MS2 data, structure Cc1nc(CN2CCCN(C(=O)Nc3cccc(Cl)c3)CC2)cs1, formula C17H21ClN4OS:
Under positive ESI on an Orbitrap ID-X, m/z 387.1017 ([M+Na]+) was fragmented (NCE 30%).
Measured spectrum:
234.1034 999 C10H17N3NaS+
155.0270 244
156.0299 70
197.0373 47
387.1009 32 C17H21ClN4NaOS+
